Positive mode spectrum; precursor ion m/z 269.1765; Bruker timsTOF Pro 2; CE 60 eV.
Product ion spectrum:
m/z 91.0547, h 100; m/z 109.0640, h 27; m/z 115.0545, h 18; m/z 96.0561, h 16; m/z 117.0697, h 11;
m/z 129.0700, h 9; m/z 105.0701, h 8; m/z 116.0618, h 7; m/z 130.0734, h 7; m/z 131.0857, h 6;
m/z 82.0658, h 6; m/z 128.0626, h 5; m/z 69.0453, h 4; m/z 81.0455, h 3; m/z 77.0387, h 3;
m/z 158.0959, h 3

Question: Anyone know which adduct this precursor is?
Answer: [M+H]+
Question: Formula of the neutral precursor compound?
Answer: C16H20N4
Question: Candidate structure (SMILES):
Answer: Nc1ccnc(CN2CCCC(c3ccccc3)C2)n1
